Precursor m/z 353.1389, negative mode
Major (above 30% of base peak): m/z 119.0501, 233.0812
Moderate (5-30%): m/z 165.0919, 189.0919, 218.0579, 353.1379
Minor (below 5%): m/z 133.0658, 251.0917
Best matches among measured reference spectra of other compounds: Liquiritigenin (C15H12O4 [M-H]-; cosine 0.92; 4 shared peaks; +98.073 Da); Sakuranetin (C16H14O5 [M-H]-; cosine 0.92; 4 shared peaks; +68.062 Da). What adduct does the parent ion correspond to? [M-H]-. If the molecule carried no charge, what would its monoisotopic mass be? 354.1467. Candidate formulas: C21H22O5 (-1.5 ppm), C12H24F2N6S2 (-2.9 ppm), C14H28ClN2O4P (-3.8 ppm), C14H19F5N4O (-4.9 ppm); 35 CHNOPSFCl formulas within 5 ppm. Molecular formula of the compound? C21H22O5. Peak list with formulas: 233.0812 C13H13O4-, 218.0579 C12H10O4-, 189.0919 C12H13O2-, 165.0919 C10H13O2-, 133.0658 C9H9O-, 119.0501 C8H7O-. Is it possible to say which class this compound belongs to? Flavonoids / Flavans. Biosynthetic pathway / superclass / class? Shikimates and Phenylpropanoids; Flavonoids. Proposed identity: Isoxanthohumol(Sophora). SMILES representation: COc1cc(O)c(CC=C(C)C)c2c1C(=O)CC(c1ccc(O)cc1)O2. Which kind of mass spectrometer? Orbitrap ID-X. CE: NCE 30%.
